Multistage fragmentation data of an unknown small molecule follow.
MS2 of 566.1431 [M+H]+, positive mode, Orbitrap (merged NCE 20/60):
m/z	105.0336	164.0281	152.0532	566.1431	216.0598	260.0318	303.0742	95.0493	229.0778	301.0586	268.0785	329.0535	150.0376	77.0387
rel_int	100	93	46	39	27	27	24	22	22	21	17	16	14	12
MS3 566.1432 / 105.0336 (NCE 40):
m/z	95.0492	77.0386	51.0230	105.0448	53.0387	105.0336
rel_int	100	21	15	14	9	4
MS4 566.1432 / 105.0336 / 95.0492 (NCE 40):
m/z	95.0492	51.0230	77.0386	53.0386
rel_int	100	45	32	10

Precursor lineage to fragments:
C29H24N7O2S2+, minus C22H19N7OS2 gives C7H5O+
- Formula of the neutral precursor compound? C29H23N7O2S2
- Structure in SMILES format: c12ccsc1c(N1CCC(c3nc(C(=O)Nc4nc5ccc(C(=O)c6ccccc6)cc5[nH]4)cs3)CC1)ncn2
